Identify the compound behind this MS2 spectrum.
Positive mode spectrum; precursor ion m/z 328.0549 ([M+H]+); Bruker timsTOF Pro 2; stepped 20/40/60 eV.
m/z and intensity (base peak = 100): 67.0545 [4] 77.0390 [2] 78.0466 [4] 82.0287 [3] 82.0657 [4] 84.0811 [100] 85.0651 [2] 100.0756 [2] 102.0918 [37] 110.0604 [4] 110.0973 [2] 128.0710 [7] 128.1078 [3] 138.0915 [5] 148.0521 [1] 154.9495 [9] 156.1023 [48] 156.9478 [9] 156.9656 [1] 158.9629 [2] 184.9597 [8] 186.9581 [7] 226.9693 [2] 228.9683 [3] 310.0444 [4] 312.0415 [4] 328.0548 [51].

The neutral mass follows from [M+H]+ as 328.0549 - 1.0073 = 327.0476 Da.
Allowing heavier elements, C14H18BrNO3 fits at +1.9 ppm (RDBE 6).
Taking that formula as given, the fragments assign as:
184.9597 C7H6BrO+, loss of C7H13NO2
156.1023 C8H14NO2+, loss of C6H5BrO
154.9495 C6H4Br+, loss of C8H15NO3
102.0918 C5H12NO+, loss of C9H7BrO2
84.0811 C5H10N+, loss of C9H9BrO3; tetrahydropyridinium (piperidine type)
Final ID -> O=C(CCOc1cccc(Br)c1)N1CCCC(O)C1 | C14H18BrNO3
